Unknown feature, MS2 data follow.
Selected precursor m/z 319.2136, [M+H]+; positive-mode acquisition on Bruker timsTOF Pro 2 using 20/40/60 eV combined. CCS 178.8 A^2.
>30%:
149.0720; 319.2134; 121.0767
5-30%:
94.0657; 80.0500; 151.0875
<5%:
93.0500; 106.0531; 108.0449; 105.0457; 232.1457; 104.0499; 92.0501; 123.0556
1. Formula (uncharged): C17H26N4O2
2. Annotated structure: CC1C(N2CCOCC2)CCN1C(=O)c1cn(C)nc1C1CC1
